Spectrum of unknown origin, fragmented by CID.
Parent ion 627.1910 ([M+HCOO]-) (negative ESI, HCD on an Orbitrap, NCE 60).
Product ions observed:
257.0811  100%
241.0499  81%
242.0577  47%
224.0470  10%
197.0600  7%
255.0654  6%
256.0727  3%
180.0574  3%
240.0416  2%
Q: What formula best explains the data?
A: C27H34O14
Q: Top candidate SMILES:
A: COc1cc(C=Cc2cc(O)cc(OC3OC(CO)C(O)C(O)C3O)c2)ccc1OC1OC(CO)C(O)C(O)C1O
Q: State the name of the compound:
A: Gnetifolin K
